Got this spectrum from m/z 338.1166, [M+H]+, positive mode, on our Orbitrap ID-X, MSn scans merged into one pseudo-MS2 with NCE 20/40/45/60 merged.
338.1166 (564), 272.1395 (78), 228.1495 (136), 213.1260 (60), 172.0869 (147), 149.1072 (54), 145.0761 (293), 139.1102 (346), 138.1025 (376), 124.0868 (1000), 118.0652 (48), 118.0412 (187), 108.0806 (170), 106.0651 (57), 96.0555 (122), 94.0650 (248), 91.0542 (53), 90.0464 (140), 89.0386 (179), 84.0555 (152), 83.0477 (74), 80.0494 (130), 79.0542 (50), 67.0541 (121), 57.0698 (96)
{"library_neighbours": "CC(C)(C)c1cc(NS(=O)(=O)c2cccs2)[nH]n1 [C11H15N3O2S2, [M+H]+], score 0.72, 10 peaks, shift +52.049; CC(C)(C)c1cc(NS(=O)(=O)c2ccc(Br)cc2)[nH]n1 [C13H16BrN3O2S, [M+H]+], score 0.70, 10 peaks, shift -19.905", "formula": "C15H19N3O4S", "fragments": "139.1102 C7H13N3+, 138.1025 C7H12N3+, 124.0868 C6H10N3+, 118.0412 C8H6O+, 108.0806 C7H10N+, 94.0650 C6H8N+, 89.0386 C7H5+, 84.0555 C3H6N3+", "diagnostic_ions": "57.0698 = butyl cation", "groups": "carboxylic acid, sulfonamide, benzene ring, pyrazole", "smiles": "Cc1ccc(S(=O)(=O)Nc2cc(C(C)(C)C)[nH]n2)cc1C(=O)O"}
